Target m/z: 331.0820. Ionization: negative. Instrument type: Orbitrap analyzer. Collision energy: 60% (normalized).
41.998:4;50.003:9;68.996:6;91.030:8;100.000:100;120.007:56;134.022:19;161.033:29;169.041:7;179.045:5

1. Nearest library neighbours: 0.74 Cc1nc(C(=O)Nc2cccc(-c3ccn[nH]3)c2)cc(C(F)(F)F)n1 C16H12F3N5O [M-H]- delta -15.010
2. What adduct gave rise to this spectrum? [M-H]-
3. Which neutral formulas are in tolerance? C17H16O7 (-1.0 ppm), C13H12F4N4O2 (-1.1 ppm), C16H11F3N4O (+2.4 ppm), C18H17FO3S (+3.1 ppm), C9H22FN4O2PS2 (-3.9 ppm); 43 CHNOPSFCl formulas within 5 ppm
4. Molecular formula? C16H11F3N4O
5. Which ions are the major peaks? 169.041 C10H5N2O-, 161.033 C6H4F3N2-, 91.030 C5H3N2-, 68.996 CF3-, 41.998 CNO-
6. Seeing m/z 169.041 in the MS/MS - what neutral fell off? C6H5F3N2
7. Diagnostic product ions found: 41.998 = cyanate
8. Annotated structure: FC(F)(F)c1cc(C(=O)Nc2cccc3ncccc23)nc(C)n1
